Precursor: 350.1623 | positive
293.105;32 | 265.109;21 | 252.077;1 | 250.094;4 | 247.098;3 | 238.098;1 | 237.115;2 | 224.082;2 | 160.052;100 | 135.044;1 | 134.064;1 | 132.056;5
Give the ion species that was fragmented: [M+H]+. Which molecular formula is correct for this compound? C19H19N5O2. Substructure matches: amide, benzene ring, pyridine, imidazole. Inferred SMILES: O=C(Nc1cc(C(=O)NC2CC2)ccc1C)c1cnc2[nH]c(C)nc2c1. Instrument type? Bruker timsTOF Pro 2. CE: 40 eV. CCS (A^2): 184.3.
